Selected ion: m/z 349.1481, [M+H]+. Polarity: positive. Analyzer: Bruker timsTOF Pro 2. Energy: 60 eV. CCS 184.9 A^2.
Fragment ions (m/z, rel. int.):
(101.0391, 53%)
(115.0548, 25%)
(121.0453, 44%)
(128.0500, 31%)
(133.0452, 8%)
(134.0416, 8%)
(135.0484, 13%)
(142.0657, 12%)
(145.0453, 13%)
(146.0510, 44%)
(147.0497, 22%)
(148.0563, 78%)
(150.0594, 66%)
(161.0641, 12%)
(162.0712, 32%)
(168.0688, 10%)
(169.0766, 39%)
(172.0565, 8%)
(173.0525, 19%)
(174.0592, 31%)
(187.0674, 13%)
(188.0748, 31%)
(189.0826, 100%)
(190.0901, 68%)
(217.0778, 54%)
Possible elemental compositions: C17H18F2N4O2 (+3.0 ppm), C13H23F3O7 (+3.5 ppm), C19H24O4S (+3.7 ppm), C15H28Cl2F2O2 (-7.5 ppm), C22H18F2N2 (-8.6 ppm); 71 CHNOPSFCl formulas within 10 ppm
Formula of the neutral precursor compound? C17H18F2N4O2
Elemental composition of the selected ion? C17H19F2N4O2+
Functional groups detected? amide; benzene ring; pyrrolidine; pyrazole; aryl fluoride
Predicted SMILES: Cc1cc(C)n(-c2ccc(C(=O)N3CC(F)CC3C(N)=O)cc2F)n1
